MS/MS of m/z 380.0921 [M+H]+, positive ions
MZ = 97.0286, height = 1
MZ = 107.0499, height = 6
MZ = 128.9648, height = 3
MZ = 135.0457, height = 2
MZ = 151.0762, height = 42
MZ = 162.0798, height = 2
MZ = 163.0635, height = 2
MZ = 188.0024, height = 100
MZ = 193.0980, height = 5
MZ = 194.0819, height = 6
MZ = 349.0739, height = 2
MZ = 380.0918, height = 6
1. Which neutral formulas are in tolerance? C16H14F5NO4 (+1.4 ppm), C9H21Cl2FN7O2P (-1.9 ppm), C16H17N3O6S (+2.7 ppm), C12H10F5N7O2 (+8.5 ppm); 141 CHNOPSFCl formulas within 10 ppm
2. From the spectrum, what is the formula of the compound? C16H17N3O6S
3. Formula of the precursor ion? C16H18N3O6S+
4. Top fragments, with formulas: 193.0980 C10H13N2O2+, 151.0762 C9H11O2+, 107.0499 C7H7O+
5. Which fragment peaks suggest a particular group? 107.0499 = hydroxybenzyl
6. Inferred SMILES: COc1ccc(Cc2noc(-c3cc(S(N)(=O)=O)oc3C)n2)cc1OC
7. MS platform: Bruker timsTOF Pro 2
8. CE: stepped 20/40/60 eV
9. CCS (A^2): 193.7
